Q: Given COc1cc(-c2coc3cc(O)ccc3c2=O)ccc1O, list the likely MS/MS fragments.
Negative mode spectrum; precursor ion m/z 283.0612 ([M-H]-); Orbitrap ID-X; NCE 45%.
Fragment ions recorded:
big peaks (> 30 %) | 268.037 [C15H8O5-]
mid-size peaks (5–30 %) | 211.039, 239.034 [C14H7O4-], 240.042 [C14H8O4-]
small peaks (≤ 5 %) | 148.016, 184.052, 195.044, 196.052, 212.047, 224.047 [C14H8O3-], 267.029 [C15H7O5-], 283.060 [C16H11O5-]
